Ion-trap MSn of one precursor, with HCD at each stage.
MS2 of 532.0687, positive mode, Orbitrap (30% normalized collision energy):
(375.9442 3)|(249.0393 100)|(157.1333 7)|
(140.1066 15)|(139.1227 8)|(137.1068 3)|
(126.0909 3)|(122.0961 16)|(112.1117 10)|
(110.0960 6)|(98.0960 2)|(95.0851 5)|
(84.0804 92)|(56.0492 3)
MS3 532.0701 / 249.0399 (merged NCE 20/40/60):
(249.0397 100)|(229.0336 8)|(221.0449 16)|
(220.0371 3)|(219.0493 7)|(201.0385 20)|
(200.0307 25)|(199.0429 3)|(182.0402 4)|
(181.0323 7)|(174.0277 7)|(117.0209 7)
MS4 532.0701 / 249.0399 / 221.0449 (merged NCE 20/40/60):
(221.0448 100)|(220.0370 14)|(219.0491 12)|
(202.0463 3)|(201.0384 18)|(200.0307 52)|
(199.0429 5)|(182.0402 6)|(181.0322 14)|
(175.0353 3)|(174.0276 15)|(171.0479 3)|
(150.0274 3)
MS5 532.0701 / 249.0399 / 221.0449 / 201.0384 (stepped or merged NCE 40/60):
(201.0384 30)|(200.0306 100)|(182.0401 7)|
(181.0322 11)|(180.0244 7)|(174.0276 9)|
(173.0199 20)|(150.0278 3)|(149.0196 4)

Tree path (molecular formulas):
C21H22F3IN3O2+, minus C8H16IN2O gives C13H6F3NO+, minus CO gives C12H6F3N+, minus FH gives C12H5F2N+
What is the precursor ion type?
[M+H]+
Empirical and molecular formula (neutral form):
C21H21F3IN3O2
What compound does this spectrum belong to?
Cobimetinib
SMILES:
O=C(c1ccc(F)c(F)c1Nc1ccc(I)cc1F)N1CC(O)(C2CCCCN2)C1
